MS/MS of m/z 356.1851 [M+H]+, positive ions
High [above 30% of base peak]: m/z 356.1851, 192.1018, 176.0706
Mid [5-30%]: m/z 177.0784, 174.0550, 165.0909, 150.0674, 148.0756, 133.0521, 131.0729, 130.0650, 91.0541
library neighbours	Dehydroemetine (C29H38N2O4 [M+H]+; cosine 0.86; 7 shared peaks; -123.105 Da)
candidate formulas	C11H23F2N7O4 (-0.4 ppm), C21H25NO4 (-1.5 ppm), C16H34ClNOS2 (+2.2 ppm), C18H26FNO5 (-4.7 ppm), C14H22F5N5 (-4.8 ppm); 23 CHNOPSFCl formulas within 5 ppm
formula	C21H25NO4
fragments	192.1018 C11H14NO2+; 176.0706 C10H10NO2+; 148.0756 C9H10NO+
class	Protoberberine alkaloids and derivatives
smiles	COc1cc2c(cc1OC)C1Cc3ccc(OC)c(OC)c3CN1CC2
name	D-Tetrahydropalmatine
reported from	Corydalis cava, Stephania venosa, Corydalis yanhusuo, Corydalis pallida and 47 more
instrument	Orbitrap ID-X, MSn scans merged into one pseudo-MS2
collision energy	stepped or merged NCE 20/40/45/60
